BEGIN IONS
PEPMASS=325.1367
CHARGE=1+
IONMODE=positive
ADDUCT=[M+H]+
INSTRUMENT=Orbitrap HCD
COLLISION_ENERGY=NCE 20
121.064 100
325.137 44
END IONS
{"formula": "C19H20N2OS", "groups": "methoxy; nitrile; thioether; benzene ring; pyridine", "smiles": "COc1ccccc1CSc1nc2c(cc1C#N)CCCCC2"}
